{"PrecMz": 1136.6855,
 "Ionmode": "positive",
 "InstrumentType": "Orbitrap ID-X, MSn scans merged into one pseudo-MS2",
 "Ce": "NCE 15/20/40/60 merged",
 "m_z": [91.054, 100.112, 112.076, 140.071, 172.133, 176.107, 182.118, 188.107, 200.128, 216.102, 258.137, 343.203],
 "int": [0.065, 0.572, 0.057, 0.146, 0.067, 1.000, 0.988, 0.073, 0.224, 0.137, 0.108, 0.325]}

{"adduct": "[M+NH4]+", "formula": "C60H90N6O14", "fragments": "176.107 C11H14NO+, 91.054 C7H7+", "diagnostic_ions": "91.054 = benzyl/tropylium", "name": "Emodepside", "smiles": "CC(C)CC1C(=O)OC(Cc2ccc(N3CCOCC3)cc2)C(=O)N(C)C(CC(C)C)C(=O)OC(C)C(=O)N(C)C(CC(C)C)C(=O)OC(Cc2ccc(N3CCOCC3)cc2)C(=O)N(C)C(CC(C)C)C(=O)OC(C)C(=O)N1C"}
